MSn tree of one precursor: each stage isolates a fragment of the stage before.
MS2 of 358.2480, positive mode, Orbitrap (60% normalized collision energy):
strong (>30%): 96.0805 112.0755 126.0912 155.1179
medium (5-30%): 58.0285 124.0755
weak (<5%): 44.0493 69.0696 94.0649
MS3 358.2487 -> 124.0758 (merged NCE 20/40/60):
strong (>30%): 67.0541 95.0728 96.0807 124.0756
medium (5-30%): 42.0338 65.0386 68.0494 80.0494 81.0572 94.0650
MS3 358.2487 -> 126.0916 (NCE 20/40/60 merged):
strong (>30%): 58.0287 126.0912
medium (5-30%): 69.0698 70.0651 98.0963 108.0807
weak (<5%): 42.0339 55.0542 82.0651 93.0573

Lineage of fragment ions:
C21H32N3O2+ -(C14H22N2O)-> C7H10NO+
C21H32N3O2+ -(C14H20N2O)-> C7H12NO+
1. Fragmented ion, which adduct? [M+H]+
2. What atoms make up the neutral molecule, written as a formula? C21H31N3O2
3. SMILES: CNC(=O)C1CCN(CC(=O)N2CCC(Cc3ccccc3)CC2)CC1
